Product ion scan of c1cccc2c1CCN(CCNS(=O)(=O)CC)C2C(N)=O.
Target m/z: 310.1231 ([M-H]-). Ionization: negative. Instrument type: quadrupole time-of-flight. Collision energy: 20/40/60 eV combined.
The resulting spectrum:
**w up to 5%** 93.002 108.013
**m 5 to 30%** 146.097 239.086
**s over 30%** 267.118 310.124
Collision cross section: 171.1
